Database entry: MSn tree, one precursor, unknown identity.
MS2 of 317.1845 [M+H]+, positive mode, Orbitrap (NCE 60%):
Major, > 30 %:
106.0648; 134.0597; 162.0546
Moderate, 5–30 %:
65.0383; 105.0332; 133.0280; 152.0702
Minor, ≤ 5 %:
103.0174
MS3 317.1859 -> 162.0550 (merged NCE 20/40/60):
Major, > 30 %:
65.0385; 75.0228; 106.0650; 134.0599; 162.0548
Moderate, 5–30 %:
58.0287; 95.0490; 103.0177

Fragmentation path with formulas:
C18H25N2O3+ -(C9H17NO)-> C9H8NO2+
FORMULA	C18H24N2O3
SMILES	CNC(=O)c1cccc(C(=O)N2CCC(C3CCOCC3)C2)c1
